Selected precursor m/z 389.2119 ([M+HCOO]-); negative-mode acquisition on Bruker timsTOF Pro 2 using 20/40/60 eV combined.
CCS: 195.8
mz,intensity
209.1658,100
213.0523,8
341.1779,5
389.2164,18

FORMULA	C17H32N2O3S
GROUPS	amide; sulfone; tertiary amine; piperidine
SMILES	CC(C)S(=O)(=O)CCN1CCCC(C(=O)NC2CCCCC2)C1
